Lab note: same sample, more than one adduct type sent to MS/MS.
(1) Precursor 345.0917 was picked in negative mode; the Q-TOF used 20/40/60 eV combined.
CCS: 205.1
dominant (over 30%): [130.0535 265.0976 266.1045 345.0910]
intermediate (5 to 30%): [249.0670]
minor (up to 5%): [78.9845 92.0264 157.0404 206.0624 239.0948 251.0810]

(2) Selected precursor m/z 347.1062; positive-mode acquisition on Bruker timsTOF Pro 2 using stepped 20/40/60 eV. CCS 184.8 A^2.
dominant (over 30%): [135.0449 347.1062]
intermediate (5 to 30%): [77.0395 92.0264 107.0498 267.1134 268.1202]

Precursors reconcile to 346.0990 from 345.0917 as [M-H]-; 346.0989 from 347.1062 as [M+H]+.
{"formula": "C17H18N2O4S", "fragments": "from the [M+H]+ precursor, 268.1202 C16H16N2O2+; 267.1134 C16H15N2O2+; 135.0449 C8H7O2+; 107.0498 C7H7O+; 77.0395 C6H5+", "smiles": "c1cc(NC(=O)c2ccc(OC)cc2)c2c(c1)N(S(C)(=O)=O)CC2", "name": "N-(1-methanesulfonyl-2,3-dihydro-1H-indol-4-yl)-4-methoxybenzamide"}
